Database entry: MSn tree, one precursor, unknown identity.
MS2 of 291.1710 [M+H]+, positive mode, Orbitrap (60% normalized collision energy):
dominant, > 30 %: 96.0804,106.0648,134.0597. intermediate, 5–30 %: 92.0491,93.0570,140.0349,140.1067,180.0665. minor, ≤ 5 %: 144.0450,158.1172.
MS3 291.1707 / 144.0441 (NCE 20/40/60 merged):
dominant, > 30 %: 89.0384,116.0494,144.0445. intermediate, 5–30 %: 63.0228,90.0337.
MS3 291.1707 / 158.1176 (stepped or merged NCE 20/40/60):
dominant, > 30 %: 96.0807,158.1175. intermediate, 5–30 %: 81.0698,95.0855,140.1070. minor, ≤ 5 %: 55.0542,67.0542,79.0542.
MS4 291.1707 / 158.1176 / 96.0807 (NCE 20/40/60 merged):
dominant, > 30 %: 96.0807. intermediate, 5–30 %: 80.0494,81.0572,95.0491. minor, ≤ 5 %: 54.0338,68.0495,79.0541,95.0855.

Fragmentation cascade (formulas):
C16H23N2O3+, minus C7H17NO2 gives C9H6NO+
C16H23N2O3+, minus C8H7NO gives C8H16NO2+, minus C2H6O2 gives C6H10N+
Formula: C16H22N2O3
Smiles: c1ccc(CCC(=O)N2CCCC(CCC(=O)O)C2)cn1
